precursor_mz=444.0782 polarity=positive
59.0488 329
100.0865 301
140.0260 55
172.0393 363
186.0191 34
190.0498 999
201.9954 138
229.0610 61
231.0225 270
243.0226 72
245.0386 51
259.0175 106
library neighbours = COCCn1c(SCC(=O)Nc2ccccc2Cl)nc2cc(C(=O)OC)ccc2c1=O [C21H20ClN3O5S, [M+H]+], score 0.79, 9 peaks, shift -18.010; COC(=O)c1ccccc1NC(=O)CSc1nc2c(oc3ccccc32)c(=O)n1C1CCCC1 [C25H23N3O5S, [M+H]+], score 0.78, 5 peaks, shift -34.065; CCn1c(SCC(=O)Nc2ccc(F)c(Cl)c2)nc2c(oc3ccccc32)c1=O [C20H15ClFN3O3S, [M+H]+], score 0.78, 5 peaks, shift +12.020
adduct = [M+H]+
neutral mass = 443.0707
candidate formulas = C21H18ClN3O4S (+0.6 ppm), C12H19F5N3O5PS (+1.4 ppm), C16H18N3O10P (-4.6 ppm); 159 CHNOPSFCl formulas within 5 ppm
formula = C21H18ClN3O4S
fragments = 259.0175 C12H7N2O3S+, 243.0226 C12H7N2O2S+, 231.0225 C11H7N2O2S+, 229.0610 C12H9N2O3+, 201.9954 C10H4NO2S+, 140.0260 C7H7ClN+, 59.0488 C3H7O+
groups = amide, methoxy, thioether, benzene ring, furan, pyrimidine, aryl chloride
smiles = COCCn1c(SCC(=O)Nc2ccccc2Cl)nc2c(oc3ccccc32)c1=O
instrument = Orbitrap ID-X
collision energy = NCE 60%
